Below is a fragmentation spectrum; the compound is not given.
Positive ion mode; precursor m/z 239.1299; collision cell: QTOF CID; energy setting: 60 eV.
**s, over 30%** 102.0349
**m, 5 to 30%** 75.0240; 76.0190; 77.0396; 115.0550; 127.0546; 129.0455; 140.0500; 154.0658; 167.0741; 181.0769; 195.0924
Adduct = [M+H-H2O]+
Precursor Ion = C14H15N4+
Fragments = 195.0924 C13H11N2+, 129.0455 C8H5N2+, 102.0349 C7H4N+, 77.0396 C6H5+, 75.0240 C6H3+
Formula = C14H16N4O
Smiles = CCC(C)(O)Cc1cn(-c2ccccc2C#N)nn1
